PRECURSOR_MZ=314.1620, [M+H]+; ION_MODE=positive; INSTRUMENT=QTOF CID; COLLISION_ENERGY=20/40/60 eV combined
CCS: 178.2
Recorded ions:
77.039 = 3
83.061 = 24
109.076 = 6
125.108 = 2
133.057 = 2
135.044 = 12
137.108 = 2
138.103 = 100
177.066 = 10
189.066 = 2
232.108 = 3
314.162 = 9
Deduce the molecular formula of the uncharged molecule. C16H19N5O2. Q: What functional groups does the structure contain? methoxy, secondary amine, benzene ring, pyrazole. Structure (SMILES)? COc1ccc(-c2nnc(CNCCn3cc(C)cn3)o2)cc1. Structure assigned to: {[5-(4-methoxyphenyl)-1,3,4-oxadiazol-2-yl]methyl}[2-(4-methyl-1H-pyrazol-1-yl)ethyl]amine.
